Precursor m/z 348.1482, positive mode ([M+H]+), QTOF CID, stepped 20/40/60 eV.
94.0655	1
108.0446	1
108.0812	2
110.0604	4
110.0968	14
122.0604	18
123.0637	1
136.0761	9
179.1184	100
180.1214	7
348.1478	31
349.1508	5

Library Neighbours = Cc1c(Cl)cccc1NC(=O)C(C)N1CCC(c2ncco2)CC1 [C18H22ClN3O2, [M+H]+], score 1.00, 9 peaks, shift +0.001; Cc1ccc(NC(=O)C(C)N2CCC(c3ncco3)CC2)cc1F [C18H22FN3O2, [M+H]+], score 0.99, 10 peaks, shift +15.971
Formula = C18H22ClN3O2
Smiles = Cc1cc(Cl)ccc1NC(=O)C(C)N1CCC(c2ncco2)CC1
